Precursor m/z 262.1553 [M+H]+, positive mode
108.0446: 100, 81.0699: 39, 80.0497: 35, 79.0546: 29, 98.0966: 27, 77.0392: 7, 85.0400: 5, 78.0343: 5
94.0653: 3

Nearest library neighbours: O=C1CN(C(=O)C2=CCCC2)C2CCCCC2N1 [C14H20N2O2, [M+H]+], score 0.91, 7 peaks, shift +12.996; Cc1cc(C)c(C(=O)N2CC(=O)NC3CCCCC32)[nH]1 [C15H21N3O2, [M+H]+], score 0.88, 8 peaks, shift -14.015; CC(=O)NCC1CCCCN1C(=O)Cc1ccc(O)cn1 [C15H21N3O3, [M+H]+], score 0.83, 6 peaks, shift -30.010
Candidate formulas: C14H19N3O2 (+1.1 ppm), C9H20ClN7 (+4.4 ppm), C9H19F4N3O (+6.1 ppm), C7H16FN9O (+7.0 ppm); 8 CHNOPSFCl formulas within 10 ppm
What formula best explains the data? C14H19N3O2
Structural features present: amide, lactam, piperazine
Best-matching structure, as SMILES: Cn1cccc1C(=O)N1CC(=O)NC2CCCCC21
Instrument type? Bruker timsTOF Pro 2
Collision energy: 60 eV
Collision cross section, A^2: 160.8
